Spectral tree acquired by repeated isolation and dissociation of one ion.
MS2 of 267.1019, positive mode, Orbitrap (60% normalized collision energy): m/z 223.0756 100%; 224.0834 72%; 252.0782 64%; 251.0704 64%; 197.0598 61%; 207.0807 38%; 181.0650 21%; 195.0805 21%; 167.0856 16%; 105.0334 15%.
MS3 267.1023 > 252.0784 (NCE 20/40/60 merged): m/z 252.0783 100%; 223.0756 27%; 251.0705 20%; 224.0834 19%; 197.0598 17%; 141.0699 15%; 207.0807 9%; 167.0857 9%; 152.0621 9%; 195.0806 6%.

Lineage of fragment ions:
C17H15O3+ -(CH3)-> C16H12O3+
Adduct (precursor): [M]+
Molecular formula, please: C17H15O3+
Ontology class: Flavonoids / O-methylated flavonoids
Assign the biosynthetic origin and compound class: Shikimates and Phenylpropanoids > Flavonoids > Flavones
Molecular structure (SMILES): c1(C)c(O)cc2[o+]c(-c3ccccc3)ccc2c1OC
Structure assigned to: Dracorhodin
